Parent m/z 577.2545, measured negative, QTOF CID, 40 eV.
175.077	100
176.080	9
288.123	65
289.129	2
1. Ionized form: [2M-H]-
2. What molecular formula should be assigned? C16H19NO4
3. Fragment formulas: 288.123 C16H18NO4-
4. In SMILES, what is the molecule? Cc1ccccc1C1CC1C(=O)N1CCOCC1C(=O)O
